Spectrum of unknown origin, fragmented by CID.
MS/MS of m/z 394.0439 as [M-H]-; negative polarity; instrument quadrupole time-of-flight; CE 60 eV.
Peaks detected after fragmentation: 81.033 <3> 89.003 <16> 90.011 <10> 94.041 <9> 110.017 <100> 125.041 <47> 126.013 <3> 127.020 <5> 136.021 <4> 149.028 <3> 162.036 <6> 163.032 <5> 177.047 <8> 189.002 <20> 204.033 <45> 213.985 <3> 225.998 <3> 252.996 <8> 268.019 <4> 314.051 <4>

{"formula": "C17H15ClFN3O3S", "smiles": "c1c(S(=O)(=O)Nc2ccnn2Cc2ccc(Cl)cc2)ccc(F)c1OC", "name": "N-{1-[(4-chlorophenyl)methyl]-1H-pyrazol-5-yl}-4-fluoro-3-methoxybenzene-1-sulfonamide"}
